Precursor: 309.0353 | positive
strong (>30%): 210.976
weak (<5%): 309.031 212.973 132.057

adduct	[M+H]+
neutral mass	308.0273
formula	C12H13BrN4O
precursor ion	C12H14BrN4O+
groups	amide, benzene ring, aryl bromide
smiles	CCc1ccc(Br)cc1C(=O)NCc1c[nH]nn1
instrument	Bruker timsTOF Pro 2
collision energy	20 eV
ccs	169.1
